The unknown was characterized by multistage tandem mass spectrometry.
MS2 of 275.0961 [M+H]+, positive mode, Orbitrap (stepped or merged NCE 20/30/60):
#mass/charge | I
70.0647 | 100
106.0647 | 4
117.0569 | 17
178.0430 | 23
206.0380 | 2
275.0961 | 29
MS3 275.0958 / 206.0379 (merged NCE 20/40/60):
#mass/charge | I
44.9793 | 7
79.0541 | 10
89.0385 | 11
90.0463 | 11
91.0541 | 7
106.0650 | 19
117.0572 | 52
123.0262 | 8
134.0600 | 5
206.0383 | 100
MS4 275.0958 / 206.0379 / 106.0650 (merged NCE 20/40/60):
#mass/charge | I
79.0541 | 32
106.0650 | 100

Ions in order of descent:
C13H15N4OS+, minus C4H7N gives C9H8N3OS+
What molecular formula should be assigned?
C13H14N4OS
Structural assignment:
O=C(Nc1snnc1-c1ccccc1)C1CCCN1
